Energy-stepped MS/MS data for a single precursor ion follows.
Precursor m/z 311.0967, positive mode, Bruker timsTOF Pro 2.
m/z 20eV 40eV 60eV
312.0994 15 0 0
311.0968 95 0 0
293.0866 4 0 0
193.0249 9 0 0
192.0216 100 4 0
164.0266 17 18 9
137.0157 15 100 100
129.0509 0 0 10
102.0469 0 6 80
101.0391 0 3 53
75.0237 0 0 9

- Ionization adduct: [M+H]+
- What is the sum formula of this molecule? C15H16ClFN2O2
- Elucidated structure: OCC1CC(F)CN1Cc1coc(-c2cccc(Cl)c2)n1
- So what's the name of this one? [(2S,4S)-1-{[2-(3-chlorophenyl)-1,3-oxazol-4-yl]methyl}-4-fluoropyrrolidin-2-yl]methanol
